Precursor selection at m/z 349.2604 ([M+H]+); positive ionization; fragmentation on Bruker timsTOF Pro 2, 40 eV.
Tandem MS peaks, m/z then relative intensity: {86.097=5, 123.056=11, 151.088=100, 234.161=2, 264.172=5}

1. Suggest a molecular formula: C19H32N4O2
2. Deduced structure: CCn1nc(C)c(C(=O)NCC2(N3CCCCC3)CCOCC2)c1C
